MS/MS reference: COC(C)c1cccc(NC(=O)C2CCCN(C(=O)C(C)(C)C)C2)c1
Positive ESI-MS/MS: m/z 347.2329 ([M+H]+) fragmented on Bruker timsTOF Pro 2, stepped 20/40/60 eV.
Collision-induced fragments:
STRONG (30-100%):
315.207 [C19H27N2O2+] 213.139 [C14H17N2+] 196.134 [C11H18NO2+] 176.082 [C11H12O2+]
MEDIUM (5-30%):
168.139 [C10H18NO+] 148.077 [C9H10NO+] 120.081 [C8H10N+] 84.081 [C5H10N+]
CCS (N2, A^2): 192.1
